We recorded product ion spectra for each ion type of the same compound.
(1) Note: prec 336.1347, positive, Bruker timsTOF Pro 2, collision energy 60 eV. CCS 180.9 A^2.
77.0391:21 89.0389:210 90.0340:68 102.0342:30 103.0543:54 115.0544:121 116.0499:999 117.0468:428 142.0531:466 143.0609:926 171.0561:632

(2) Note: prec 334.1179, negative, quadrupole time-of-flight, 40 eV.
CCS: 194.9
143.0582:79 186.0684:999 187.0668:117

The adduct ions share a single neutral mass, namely 335.1274 from 336.1347 as [M+H]+; 335.1252 from 334.1179 as [M-H]-.
Candidate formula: C19H17N3O3
Fragmentation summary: from the [M+H]+ precursor, 171.0561 C10H7N2O+; 143.0609 C9H7N2+; 142.0531 C9H6N2+; 116.0499 C8H6N+; 89.0389 C7H5+
Report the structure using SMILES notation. O=C(NCC(C(=O)O)c1ccccc1)c1ccc(-n2cccn2)cc1
